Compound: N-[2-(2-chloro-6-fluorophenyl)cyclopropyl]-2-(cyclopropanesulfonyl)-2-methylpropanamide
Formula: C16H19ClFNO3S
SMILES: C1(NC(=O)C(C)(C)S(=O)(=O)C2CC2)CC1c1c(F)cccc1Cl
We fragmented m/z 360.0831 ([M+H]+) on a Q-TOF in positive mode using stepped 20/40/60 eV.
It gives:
mass: [360.0836,342.0729,255.0824,254.0748,226.0803,186.0485,175.0431,169.0220,143.0064,134.0530,133.0452,89.0063]
y: [32,8,37,20,16,14,9,12,8,16,10,100]
Collision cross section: 177.5
